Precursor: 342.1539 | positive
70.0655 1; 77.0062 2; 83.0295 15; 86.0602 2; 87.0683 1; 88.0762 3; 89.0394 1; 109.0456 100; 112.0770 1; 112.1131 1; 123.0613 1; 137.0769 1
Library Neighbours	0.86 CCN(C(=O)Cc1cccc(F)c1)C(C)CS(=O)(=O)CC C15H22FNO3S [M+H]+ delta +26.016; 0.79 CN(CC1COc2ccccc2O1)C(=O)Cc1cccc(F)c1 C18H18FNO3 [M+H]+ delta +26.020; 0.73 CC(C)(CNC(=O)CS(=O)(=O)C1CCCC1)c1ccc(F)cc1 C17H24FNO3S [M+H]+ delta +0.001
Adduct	[M+H]+
Formula	C17H24FNO3S
Fragments	109.0456 C7H6F+, 88.0762 C4H10NO+
Groups	amide, sulfone, benzene ring, aryl fluoride
Smiles	CC(C(=O)N(C)C1CCCCC1)S(=O)(=O)Cc1cccc(F)c1
Instrument	Bruker timsTOF Pro 2
Collision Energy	60 eV
Ccs	171.3
